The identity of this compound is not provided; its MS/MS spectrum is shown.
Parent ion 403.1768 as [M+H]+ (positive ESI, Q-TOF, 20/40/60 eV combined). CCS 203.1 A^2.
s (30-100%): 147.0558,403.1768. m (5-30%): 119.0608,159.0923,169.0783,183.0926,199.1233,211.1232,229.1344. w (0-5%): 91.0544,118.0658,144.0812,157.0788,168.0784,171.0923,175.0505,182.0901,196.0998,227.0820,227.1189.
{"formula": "C23H22N4O3", "name": "(2S,3S)-2-[1-(2-methylphenyl)-1H-pyrazol-5-yl]-N-(2-oxo-2,3-dihydro-1H-indol-5-yl)oxolane-3-carboxamide", "smiles": "Cc1ccccc1-n1nccc1C1OCCC1C(=O)Nc1ccc2c(c1)CC(=O)N2"}
